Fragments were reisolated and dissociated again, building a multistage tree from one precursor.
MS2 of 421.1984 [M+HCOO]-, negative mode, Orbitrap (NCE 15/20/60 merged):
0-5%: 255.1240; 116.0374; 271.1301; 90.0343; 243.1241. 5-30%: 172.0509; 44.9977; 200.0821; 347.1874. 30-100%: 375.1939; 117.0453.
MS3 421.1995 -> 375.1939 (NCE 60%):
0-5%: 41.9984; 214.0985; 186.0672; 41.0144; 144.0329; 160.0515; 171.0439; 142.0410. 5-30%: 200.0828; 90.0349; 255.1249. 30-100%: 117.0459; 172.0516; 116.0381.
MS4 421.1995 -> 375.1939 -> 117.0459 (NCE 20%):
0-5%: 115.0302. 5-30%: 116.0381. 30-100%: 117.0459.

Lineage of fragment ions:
C22H25N6O3- -(CH2O2)-> C21H23N6O-
- Elemental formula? C21H24N6O
- Propose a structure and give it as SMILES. O=C(NCC1CCN(CCc2ccccc2)C1)c1ccc(-n2cnnn2)cc1
